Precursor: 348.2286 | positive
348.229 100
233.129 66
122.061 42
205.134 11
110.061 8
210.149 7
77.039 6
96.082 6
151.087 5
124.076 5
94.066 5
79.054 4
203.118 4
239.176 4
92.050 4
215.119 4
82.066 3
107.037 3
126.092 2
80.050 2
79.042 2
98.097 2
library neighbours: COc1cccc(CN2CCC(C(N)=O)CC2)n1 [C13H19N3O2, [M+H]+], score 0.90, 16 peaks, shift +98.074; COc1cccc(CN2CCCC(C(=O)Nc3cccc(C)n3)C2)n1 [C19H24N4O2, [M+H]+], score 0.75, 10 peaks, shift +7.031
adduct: [M+H]+
candidate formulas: C19H29N3O3 (+1.2 ppm), C12H26FN9O2 (+5.7 ppm), C17H26FN7 (-5.9 ppm), C17H28F3N3O (+8.3 ppm); 19 CHNOPSFCl formulas within 10 ppm
formula: C19H29N3O3
groups: amide; methoxy; tertiary amine; pyridine; piperidine; morpholine
smiles: COc1cccc(CN2CCC(C(=O)N3CC(C)OC(C)C3)CC2)n1
instrument: Bruker timsTOF Pro 2
collision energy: 20/40/60 eV combined
ccs: 192.1
